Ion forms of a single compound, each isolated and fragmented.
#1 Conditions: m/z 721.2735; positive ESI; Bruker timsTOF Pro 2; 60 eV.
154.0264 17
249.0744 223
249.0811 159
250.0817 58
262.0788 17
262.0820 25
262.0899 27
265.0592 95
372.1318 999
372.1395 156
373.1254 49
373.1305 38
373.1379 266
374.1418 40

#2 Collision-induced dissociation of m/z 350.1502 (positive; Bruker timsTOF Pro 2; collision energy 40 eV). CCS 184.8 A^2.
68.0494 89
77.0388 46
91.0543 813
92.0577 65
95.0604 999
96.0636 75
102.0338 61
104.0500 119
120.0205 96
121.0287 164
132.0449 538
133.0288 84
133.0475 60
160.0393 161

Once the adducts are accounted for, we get 349.1421 from 721.2735 as [2M+Na]+, 349.1429 from 350.1502 as [M+H]+.
FORMULA	C20H19N3O3
FRAGMENTS	from the [M+H]+ precursor, 160.0393 C9H6NO2+, 132.0449 C8H6NO+, 121.0287 C7H5O2+, 95.0604 C5H7N2+, 91.0543 C7H7+
SMILES	O=C(NCc1ccccc1)c1ccccc1OCc1nc(C2CC2)no1
